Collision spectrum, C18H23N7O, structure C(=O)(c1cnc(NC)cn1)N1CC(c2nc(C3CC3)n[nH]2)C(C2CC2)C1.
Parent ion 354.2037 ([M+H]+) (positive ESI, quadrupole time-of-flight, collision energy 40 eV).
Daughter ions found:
> 30 %: m/z 136.051; 108.056; 81.045
5–30 %: m/z 219.161; 190.134
≤ 5 %: m/z 126.067
